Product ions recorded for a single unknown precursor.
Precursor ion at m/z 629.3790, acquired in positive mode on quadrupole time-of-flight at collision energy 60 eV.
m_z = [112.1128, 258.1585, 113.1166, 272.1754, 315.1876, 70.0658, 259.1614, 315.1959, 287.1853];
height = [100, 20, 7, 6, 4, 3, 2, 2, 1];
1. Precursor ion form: [2M+H]+
2. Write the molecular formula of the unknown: C16H22N6O
3. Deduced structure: CC1CCN(CC(=O)Nc2cccc(-c3nnnn3C)c2)CC1
